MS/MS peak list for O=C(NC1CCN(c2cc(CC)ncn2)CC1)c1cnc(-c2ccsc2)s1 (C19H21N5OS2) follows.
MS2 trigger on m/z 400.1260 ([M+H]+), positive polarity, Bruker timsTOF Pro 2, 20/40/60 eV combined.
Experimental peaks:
- 136.088 22 "C7H10N3+"
- 162.104 3 "C9H12N3+"
- 165.979 29 "C7H4NS2+"
- 190.135 10 "C11H16N3+"
- 193.974 33 "C8H4NOS2+"
- 400.128 100 "C19H22N5OS2+"
CCS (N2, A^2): 206.3
